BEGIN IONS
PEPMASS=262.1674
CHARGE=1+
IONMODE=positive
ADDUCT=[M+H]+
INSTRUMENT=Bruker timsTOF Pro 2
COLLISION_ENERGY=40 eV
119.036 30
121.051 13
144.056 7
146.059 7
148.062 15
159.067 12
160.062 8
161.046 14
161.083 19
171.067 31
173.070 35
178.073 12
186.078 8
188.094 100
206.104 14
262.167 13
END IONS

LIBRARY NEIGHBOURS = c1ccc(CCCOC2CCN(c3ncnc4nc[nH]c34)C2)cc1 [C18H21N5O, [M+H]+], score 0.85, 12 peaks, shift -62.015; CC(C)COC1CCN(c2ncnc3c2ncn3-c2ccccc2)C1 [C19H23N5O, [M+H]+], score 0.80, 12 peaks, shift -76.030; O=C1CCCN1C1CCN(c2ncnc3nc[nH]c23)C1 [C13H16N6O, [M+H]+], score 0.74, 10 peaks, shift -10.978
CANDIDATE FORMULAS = C10H20FN5O2 (+0.1 ppm), C11H24N3O2P (-1.9 ppm), C12H24ClN3O (-2.6 ppm), C13H19N5O (+4.5 ppm), C12H23NO5 (+9.6 ppm); 8 CHNOPSFCl formulas within 10 ppm
FORMULA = C13H19N5O
FRAGMENTS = 188.094 C9H10N5+; 171.067 C9H7N4+; 119.036 C5H3N4+
SMILES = CC(C)COC1CCN(c2ncnc3nc[nH]c23)C1
